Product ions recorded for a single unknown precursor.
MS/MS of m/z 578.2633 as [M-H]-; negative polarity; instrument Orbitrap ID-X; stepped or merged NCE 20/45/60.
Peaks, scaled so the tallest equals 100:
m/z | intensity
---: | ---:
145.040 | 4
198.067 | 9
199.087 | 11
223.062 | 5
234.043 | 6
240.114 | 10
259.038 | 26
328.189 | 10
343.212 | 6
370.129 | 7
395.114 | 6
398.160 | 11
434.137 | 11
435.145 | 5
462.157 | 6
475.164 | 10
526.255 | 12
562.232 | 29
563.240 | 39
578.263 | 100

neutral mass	579.2725
precursor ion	C30H37ClN7O3-
fragments	563.240 C29H34ClN7O3-; 562.232 C29H33ClN7O3-; 526.255 C29H32N7O3-; 398.160 C23H20N5O2-; 240.114 C14H14N3O-
neutral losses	CH3 (a methyl radical) to 563.240
formula	C30H38ClN7O3
rdbe	15
class	Benzenoids > Benzene and substituted derivatives
groups	amide, alcohol, methoxy, tertiary amine, aniline nitrogen, benzene ring, piperazine
smiles	CNC(=O)c1ccccc1Nc1nc(Nc2ccc3c(c2OC)CCCC(N2CCN(CCO)CC2)C3)ncc1Cl
